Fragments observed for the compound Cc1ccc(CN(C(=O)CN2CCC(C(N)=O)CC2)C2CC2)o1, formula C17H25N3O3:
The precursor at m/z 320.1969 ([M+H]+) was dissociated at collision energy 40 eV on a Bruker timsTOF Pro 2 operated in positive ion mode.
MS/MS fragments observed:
95.050 100 C6H7O+
141.103 41 C7H13N2O+
98.061 6 C5H8NO+
209.129 6 C11H17N2O2+
96.081 4 C6H10N+
124.076 4 C7H10NO+
112.076 4 C6H10NO+
CCS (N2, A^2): 180.5
